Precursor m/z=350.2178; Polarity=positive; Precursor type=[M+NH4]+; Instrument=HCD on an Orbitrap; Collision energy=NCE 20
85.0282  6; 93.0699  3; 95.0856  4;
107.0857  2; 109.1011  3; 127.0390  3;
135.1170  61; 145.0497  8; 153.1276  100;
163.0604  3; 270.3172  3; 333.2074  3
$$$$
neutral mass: 332.1835
precursor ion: C16H32NO7+
fragments: 153.1276 C10H17O+; 145.0497 C6H9O4+; 135.1170 C10H15+; 127.0390 C6H7O3+; 109.1011 C8H13+; 95.0856 C7H11+; 93.0699 C7H9+; 85.0282 C4H5O2+
formula: C16H28O7
rdbe: 3
class: Prenol lipids / Terpene glycosides
groups: alcohol; glycoside
smiles: C(O)C1OC(OC2CC(C(C)C)=CCC2(C)O)C(O)C(O)C1O
